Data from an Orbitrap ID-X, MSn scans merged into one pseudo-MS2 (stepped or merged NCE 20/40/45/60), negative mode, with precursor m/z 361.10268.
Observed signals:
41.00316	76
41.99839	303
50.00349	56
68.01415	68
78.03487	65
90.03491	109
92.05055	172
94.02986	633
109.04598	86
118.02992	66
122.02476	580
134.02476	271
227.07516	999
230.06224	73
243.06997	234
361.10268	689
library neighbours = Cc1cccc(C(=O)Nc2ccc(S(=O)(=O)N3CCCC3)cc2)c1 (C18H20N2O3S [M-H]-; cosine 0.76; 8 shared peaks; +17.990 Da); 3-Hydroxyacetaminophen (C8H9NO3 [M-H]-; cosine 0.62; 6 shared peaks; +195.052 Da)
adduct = [M-H]-
neutral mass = 362.1100
candidate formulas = C18H19FN2O3S (-0.2 ppm), C16H13F3N6O (-0.9 ppm), C18H16F6O (-1.6 ppm), C19H12F2N6 (+2.2 ppm); 59 CHNOPSFCl formulas within 5 ppm
formula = C18H19FN2O3S
fragments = 118.02992 C7H4NO-, 109.04598 C7H6F-, 92.05055 C6H6N-, 90.03491 C6H4N-, 41.99839 CNO-
groups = amide, sulfonamide, benzene ring, pyrrolidine, aryl fluoride
smiles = N(C(=O)c1ccc(F)c(C)c1)c1ccc(S(=O)(=O)N2CCCC2)cc1
